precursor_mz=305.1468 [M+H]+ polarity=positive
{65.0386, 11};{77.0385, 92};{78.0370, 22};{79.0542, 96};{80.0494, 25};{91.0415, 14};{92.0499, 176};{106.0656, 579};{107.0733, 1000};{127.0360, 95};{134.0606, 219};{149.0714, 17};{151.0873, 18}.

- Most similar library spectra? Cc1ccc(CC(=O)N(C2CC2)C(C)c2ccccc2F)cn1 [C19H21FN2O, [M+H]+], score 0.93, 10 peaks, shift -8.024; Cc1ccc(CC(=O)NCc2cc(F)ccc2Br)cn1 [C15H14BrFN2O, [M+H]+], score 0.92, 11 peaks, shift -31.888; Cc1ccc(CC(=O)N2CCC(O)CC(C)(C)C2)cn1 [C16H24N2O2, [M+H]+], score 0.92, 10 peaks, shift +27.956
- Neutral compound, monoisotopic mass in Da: 304.1387
- Suggest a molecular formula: C17H18F2N2O
- Give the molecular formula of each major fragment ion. 134.0606 C8H8NO+, 107.0733 C7H9N+, 106.0656 C7H8N+
- Substructures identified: amide; benzene ring; pyridine; aryl fluoride
- State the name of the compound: N-[1-(2,5-difluorophenyl)propyl]-2-(6-methylpyridin-3-yl)acetamide
- Any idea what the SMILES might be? CCC(NC(=O)Cc1ccc(C)nc1)c1cc(F)ccc1F
- MS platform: Bruker timsTOF Pro 2
- CE: 60 eV
- CCS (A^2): 177.7
